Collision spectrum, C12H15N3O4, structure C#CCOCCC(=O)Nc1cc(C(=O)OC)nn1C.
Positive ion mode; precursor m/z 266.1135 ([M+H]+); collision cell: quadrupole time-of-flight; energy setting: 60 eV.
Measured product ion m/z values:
strong (>30%): 81.0094 124.0513 [C5H6N3O+] 150.0304 [C6H4N3O2+]
medium (5-30%): 67.0304 79.0300 [C4H3N2+] 80.0373 [C4H4N2+] 94.0408 [C4H4N3+] 136.0509 [C6H6N3O+]
weak (<5%): 83.0248 93.0088 [C4HN2O+] 105.0453
CCS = 160.5
